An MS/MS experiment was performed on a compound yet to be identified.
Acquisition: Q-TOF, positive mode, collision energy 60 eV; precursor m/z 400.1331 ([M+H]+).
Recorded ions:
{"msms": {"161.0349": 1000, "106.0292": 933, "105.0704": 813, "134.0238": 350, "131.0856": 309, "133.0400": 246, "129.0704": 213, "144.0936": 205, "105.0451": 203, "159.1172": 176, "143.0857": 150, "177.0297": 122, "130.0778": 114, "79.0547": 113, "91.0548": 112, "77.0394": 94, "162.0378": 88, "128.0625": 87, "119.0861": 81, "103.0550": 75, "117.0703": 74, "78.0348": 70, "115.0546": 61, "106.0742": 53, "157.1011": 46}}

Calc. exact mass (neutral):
399.1253
Can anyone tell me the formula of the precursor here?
C20H22N3O4S+
Interpreted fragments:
161.0349 C8H5N2O2+, 133.0400 C7H5N2O+, 131.0856 C10H11+, 129.0704 C10H9+, 105.0704 C8H9+
Ion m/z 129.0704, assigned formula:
C10H9+
Identify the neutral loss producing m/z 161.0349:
C12H17NO2S
Any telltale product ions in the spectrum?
91.0548 = benzyl/tropylium, 77.0394 = phenyl
Molecular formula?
C20H21N3O4S
Double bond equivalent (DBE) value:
12
Detected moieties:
sulfonamide; benzene ring; piperidine; pyrimidine
SMILES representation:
Cc1ccc(C2CCCCN2S(=O)(=O)c2ccc3[nH]c(=O)[nH]c(=O)c3c2)cc1
